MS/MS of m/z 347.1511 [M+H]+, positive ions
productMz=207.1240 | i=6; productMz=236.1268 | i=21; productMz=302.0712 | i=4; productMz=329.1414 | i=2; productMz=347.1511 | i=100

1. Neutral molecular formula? C17H19FN4O3
2. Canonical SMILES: C(=O)(Nc1cc(N2CCOCC2)ncn1)C(C)Oc1ccc(F)cc1
3. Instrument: Orbitrap ID-X
4. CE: NCE 20%
